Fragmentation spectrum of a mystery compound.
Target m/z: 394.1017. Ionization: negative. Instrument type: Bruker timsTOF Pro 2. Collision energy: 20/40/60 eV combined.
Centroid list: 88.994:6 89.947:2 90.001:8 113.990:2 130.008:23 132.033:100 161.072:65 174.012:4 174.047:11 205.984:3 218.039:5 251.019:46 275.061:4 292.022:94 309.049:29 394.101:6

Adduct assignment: [M-H]-
MONOISOTOPIC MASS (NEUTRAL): 395.1086
Looking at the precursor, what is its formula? C16H20N5O3S2-
Fragment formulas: 309.049 C12H13N4O2S2-, 292.022 C12H10N3O2S2-, 218.039 C10H8N3OS-, 205.984 C8H4N3S2-, 90.001 C2H4NOS-
Can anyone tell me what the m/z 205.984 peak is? C8H4N3S2-
Which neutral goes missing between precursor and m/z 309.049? C4H7NO
Top-ranked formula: C16H21N5O3S2
Sum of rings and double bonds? 9
Annotated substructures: amide; imide; aniline nitrogen; urea; thioether; benzene ring
Structure, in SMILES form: CCOc1ccccc1Nc1nnc(SCC(=O)NC(=O)NC(C)C)s1
